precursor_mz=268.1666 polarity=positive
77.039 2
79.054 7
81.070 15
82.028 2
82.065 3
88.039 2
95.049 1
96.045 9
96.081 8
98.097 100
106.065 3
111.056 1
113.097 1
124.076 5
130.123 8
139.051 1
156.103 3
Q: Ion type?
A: [M+H]+
Q: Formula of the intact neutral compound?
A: C13H21N3O3
Q: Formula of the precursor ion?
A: C13H22N3O3+
Q: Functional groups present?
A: methoxy; urea; piperidine
Q: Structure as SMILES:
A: C(OC)C1CCN(C(=O)NCc2cc(C)no2)CC1
Q: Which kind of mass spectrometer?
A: Bruker timsTOF Pro 2
Q: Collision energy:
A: 40 eV
Q: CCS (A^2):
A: 165.6
